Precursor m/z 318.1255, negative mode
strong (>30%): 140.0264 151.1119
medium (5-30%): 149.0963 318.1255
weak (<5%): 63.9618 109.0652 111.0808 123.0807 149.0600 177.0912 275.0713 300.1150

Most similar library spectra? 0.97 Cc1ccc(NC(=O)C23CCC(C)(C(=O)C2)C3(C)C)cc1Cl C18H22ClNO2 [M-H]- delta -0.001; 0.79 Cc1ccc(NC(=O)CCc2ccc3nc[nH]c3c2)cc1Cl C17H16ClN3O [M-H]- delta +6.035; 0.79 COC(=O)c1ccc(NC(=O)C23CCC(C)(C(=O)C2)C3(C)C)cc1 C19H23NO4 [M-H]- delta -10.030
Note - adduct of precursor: [M-H]-
Neutral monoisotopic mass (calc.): 319.1339
Possible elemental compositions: C13H23Cl2N5 (-0.9 ppm), C16H18FN3O3 (-1.4 ppm), C8H20ClF2N7O2 (-2.3 ppm), C9H15F2N9O2 (+3.4 ppm), C18H22ClNO2 (-3.5 ppm); 24 CHNOPSFCl formulas within 5 ppm
What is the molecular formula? C18H22ClNO2
2D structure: Cc1c(Cl)cccc1NC(=O)C12CCC(C)(C(=O)C1)C2(C)C
Which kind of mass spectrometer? Orbitrap ID-X
Collision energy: 60% (normalized)
